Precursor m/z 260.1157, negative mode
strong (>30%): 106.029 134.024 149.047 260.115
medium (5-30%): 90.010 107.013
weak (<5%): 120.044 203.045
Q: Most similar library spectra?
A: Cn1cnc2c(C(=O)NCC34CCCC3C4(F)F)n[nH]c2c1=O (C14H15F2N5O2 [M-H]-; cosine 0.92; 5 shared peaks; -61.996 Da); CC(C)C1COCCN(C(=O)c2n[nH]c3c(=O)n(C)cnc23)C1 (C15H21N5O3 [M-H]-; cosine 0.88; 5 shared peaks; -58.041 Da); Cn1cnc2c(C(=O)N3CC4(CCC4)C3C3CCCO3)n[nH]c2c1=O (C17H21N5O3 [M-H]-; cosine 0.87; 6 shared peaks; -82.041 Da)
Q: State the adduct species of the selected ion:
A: [M-H]-
Q: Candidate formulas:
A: C12H15N5O2 (+1.5 ppm), C7H18F3N5S (-2.0 ppm), C12H23NOS2 (+3.3 ppm), C11H19NO6 (+6.7 ppm), C6H17F2N5O4 (-7.2 ppm); 11 CHNOPSFCl formulas within 10 ppm
Q: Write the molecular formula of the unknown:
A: C12H15N5O2
Q: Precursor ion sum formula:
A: C12H14N5O2-
Q: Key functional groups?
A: amide; pyrazole; pyrimidine
Q: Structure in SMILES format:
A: Cn1cnc2c(C(=O)NC3CC3(C)C)n[nH]c2c1=O
Q: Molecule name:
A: N-[(1S)-2,2-dimethylcyclopropyl]-6-methyl-7-oxo-1H,6H,7H-pyrazolo[4,3-d]pyrimidine-3-carboxamide
Q: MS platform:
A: Bruker timsTOF Pro 2
Q: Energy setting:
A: stepped 20/40/60 eV
Q: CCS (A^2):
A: 167.0
